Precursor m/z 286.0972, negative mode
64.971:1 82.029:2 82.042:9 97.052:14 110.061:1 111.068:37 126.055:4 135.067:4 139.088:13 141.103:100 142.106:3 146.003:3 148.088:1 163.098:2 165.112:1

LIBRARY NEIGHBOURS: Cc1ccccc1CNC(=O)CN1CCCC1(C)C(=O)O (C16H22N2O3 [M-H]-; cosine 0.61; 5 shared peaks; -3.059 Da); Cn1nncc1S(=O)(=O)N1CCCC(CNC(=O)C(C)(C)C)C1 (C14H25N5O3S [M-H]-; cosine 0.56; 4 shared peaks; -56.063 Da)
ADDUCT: [M-H]-
FORMULA: C10H17N5O3S
SMILES: CNC(=O)C1CCCCN1S(=O)(=O)c1cnnn1C
INSTRUMENT: Bruker timsTOF Pro 2
COLLISION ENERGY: 40 eV
CCS: 159.6
